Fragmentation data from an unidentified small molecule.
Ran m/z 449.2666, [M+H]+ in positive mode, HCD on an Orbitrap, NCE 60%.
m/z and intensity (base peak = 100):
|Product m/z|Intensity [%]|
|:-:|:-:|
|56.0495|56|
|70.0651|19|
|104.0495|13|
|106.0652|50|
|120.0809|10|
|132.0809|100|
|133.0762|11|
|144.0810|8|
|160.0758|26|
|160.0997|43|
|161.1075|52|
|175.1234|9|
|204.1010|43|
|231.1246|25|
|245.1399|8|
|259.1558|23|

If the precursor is [M+H]+, then M = 449.2666 - 1.0073 = 448.2593 Da.
Tolerance 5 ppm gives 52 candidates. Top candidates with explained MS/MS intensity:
C22H33FN6O3 -1.1 ppm, 100%
C16H34FN10O2P +1.2 ppm, 98%
C25H32N6O2 +1.4 ppm, 100%
C23H37N4O3P -2.2 ppm, 100%
C24H37ClN4O2 -2.6 ppm, 100%
Parsimony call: C25H32N6O2 (+1.4 ppm, RDBE 13) beats C22H33FN6O3, which covers the fragments equally but needs more heteroatom kinds.
Subformula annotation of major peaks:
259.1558 C14H19N4O+, loss of C11H14N2O
231.1246 C12H15N4O+, loss of C13H18N2O
161.1075 C10H13N2+, loss of C15H20N4O2
160.0997 C10H12N2+, loss of C15H21N4O2
160.0758 C10H10NO+, loss of C15H23N5O
132.0809 C9H10N+, loss of C16H23N5O2
106.0652 C7H8N+, loss of C18H25N5O2
70.0651 C4H8N+, loss of C21H25N5O2
56.0495 C3H6N+, loss of C22H27N5O2
Hence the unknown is Cc1cc(C)nc(-n2nc(C(C)(C)C)cc2OCC(=O)N2CCN(c3ccccc3)CC2)n1, corresponding to C25H32N6O2.
